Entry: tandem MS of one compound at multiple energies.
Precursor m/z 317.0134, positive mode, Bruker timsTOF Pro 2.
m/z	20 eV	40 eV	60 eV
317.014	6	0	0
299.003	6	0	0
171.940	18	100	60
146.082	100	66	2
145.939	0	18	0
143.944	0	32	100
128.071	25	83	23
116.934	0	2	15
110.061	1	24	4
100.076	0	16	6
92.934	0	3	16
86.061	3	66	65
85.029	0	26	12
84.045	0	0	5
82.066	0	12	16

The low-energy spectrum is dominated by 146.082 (C6H12NO3+), the high-energy spectrum by 143.944 (C4H3BrN+).
- State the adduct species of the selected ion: [M+H]+
- Top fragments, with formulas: 171.940 C5H3BrNO+, 146.082 C6H12NO3+, 143.944 C4H3BrN+, 128.071 C6H10NO2+, 110.061 C6H8NO+, 100.076 C5H10NO+, 86.061 C4H8NO+, 85.029 C4H5O2+
- Composition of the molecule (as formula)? C11H13BrN2O4
- Give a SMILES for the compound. C(=O)(c1cc(Br)c[nH]1)N1CCOC(CC(=O)O)C1
